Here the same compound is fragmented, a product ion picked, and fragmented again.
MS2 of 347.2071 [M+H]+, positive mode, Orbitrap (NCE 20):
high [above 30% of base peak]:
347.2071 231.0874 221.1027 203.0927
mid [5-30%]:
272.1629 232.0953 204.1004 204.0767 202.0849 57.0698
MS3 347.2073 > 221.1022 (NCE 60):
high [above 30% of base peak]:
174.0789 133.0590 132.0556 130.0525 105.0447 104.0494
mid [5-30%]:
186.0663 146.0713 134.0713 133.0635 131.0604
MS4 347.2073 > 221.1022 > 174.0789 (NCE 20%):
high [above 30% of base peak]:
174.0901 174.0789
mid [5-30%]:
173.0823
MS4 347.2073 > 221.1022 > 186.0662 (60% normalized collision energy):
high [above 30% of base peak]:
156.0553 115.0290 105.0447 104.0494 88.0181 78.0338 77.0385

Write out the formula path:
C18H27N4O3+ -(C8H14O)-> C10H13N4O2+ -(H3N2O)-> C10H10N2O+
C18H27N4O3+ -(C8H14O)-> C10H13N4O2+ -(H5NO)-> C10H8N3O+
Anyone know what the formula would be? C18H26N4O3. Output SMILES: CCCCC(CC)C(=O)Nc1ccc(N2CCOCC2)c2nonc12. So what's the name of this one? 2-ethyl-N-[7-(4-morpholinyl)-2,1,3-benzoxadiazol-4-yl]hexanamide.
